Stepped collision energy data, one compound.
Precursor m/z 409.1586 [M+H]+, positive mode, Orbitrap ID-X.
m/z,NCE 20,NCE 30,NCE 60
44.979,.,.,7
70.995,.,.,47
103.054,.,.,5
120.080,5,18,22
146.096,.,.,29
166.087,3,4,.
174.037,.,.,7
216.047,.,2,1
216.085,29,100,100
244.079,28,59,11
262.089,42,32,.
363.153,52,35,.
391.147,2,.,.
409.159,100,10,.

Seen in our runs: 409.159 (C23H25N2O3S+) tops the low-energy scan, 216.085 (C13H14NS+) tops the high-energy scan.
formula: C23H24N2O3S
smiles: CC(C)c1ccc(-c2nc(CC(=O)NC(Cc3ccccc3)C(=O)O)cs2)cc1
